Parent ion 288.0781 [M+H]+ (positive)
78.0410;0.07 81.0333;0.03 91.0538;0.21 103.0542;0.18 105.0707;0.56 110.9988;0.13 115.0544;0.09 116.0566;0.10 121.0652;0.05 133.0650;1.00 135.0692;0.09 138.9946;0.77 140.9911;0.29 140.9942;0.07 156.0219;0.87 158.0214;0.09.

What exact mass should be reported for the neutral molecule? 287.0713. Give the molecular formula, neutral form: C16H14ClNO2. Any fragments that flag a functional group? 91.0538 = benzyl/tropylium. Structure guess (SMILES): O=C(NC1c2ccccc2CC1O)c1ccccc1Cl. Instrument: Bruker timsTOF Pro 2. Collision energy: 40 eV. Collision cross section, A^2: 160.9.
